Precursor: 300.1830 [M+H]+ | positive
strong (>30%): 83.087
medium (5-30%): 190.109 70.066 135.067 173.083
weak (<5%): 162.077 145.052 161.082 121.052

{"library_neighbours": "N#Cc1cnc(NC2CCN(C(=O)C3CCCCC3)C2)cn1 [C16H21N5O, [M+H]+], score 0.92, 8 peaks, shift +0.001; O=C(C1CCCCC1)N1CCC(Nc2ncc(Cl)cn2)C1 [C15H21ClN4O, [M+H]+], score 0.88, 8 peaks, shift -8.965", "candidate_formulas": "C16H21N5O (+3.7 ppm), C10H23F2N5O3 (-3.9 ppm), C8H25N7O3S (+5.9 ppm), C13H27F2NO2S (+8.9 ppm); 15 CHNOPSFCl formulas within 10 ppm", "formula": "C16H21N5O", "fragments": "190.109 C9H12N5+; 83.087 C6H11+; 70.066 C4H8N+", "diagnostic_ions": "70.066 = pyrrolinium (proline/pyrrolidine immonium)", "smiles": "N#Cc1nccnc1NC1CCN(C(=O)C2CCCCC2)C1", "instrument": "Bruker timsTOF Pro 2", "collision_energy": "40 eV", "ccs": "175.3"}
